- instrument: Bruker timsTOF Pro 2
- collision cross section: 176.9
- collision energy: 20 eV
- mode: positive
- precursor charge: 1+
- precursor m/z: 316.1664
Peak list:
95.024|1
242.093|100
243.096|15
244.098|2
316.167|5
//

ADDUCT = [M+H]+
FORMULA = C17H21N3O3
FRAGMENTS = 242.093 C13H12N3O2+
SMILES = CCc1cccc(C(=O)OC)c1NC(=O)c1ccnn1C(C)C
